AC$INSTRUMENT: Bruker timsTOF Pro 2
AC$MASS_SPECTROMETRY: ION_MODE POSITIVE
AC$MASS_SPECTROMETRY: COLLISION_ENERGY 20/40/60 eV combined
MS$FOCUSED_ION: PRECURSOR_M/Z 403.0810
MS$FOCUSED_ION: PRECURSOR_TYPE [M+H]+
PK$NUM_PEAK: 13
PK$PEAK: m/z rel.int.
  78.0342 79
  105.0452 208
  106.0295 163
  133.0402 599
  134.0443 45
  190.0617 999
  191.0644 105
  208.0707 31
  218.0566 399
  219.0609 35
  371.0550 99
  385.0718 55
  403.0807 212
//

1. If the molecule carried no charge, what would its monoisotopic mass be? 402.0731
2. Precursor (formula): C18H16ClN4O5+
3. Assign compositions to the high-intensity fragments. 385.0718 C18H14ClN4O4+; 371.0550 C17H12ClN4O4+; 218.0566 C10H8N3O3+; 190.0617 C9H8N3O2+
4. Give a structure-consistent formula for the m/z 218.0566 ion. C10H8N3O3+
5. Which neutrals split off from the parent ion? H2O (water) to 385.0718, CH4O (methanol) to 371.0550
6. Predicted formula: C18H15ClN4O5
7. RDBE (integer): 13
8. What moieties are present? ester, amide, methoxy, benzene ring, pyridine, pyrimidine, aryl chloride
9. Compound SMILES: c1(C(=O)OC)ccc(Cl)c(NC(=O)c2ccc3c(=O)n(C)c(=O)n(C)c3n2)c1
